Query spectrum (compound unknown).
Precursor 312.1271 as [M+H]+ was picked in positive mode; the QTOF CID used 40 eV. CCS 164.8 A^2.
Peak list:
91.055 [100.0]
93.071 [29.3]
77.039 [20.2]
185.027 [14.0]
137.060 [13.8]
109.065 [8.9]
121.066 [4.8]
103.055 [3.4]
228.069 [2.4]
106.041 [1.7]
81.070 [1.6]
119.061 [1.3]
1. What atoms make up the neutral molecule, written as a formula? C15H21NO4S
2. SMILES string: COc1ccc(C)cc1S(=O)(=O)N1CCOCC1C1CC1
